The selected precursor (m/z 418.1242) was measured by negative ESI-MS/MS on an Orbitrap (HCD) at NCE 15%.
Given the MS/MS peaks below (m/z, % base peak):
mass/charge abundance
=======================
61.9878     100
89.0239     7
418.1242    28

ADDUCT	[M+Cl]-
FORMULA	C22H25NO3S
SMILES	Cc1cccc(C2(NC(=O)C3CCS(=O)(=O)c4ccccc43)CCCC2)c1
NAME	N-[1-(3-methylphenyl)cyclopentyl]-1,1-dioxo-3,4-dihydro-2H-1lambda6-benzothiopyran-4-carboxamide
